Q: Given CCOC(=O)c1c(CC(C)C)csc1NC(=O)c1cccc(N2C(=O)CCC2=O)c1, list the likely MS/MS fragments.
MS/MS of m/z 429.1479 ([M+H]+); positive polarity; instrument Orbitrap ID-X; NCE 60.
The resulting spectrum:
104.0491	7
118.0648	3
132.0440	63
146.0597	8
174.0547	17
192.0651	18
202.0498	100
